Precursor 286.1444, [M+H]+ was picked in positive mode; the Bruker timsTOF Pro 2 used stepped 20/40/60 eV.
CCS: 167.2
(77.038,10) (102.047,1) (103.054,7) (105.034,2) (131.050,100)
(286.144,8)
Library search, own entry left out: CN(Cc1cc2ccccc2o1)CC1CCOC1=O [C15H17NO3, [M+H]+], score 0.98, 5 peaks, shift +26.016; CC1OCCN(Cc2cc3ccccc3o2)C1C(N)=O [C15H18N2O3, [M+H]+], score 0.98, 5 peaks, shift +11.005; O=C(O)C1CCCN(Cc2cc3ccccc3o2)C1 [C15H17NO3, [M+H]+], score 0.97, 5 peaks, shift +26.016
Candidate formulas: C11H25Cl2N3O (-1.2 ppm), C17H19NO3 (+2.2 ppm), C7H20FN7O2S (-4.2 ppm), C12H20ClN5O (+5.2 ppm), C9H24ClN5OS (-6.6 ppm); 24 CHNOPSFCl formulas within 10 ppm
What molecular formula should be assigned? C17H19NO3
Elucidated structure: O=C(O)C12CCCC1CN(Cc1cc3ccccc3o1)C2
Compound: (3aS,6aR)-2-[(1-benzofuran-2-yl)methyl]-octahydrocyclopenta[c]pyrrole-3a-carboxylic acid
